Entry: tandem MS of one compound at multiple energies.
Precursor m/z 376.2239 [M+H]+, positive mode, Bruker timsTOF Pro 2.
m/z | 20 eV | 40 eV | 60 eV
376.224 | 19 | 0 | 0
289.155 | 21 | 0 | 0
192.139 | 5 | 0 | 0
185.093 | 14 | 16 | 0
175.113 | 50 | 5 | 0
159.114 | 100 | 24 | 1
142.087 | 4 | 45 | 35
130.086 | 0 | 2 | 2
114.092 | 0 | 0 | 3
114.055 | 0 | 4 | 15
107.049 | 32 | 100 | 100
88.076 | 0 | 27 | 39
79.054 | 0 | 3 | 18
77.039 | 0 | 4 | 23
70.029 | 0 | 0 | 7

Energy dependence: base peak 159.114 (C7H15N2O2+) at low CE -> 107.049 (C7H7O+) at high CE.
Give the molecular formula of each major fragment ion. 289.155 C16H21N2O3+, 185.093 C8H13N2O3+, 175.113 C12H15O+, 159.114 C7H15N2O2+, 142.087 C7H12NO2+, 114.055 C5H8NO2+, 107.049 C7H7O+, 88.076 C4H10NO+
Give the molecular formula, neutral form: C20H29N3O4
Structure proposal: O=C(NCCC(=O)N1CCOCC1)NCc1ccccc1OC1CCCC1
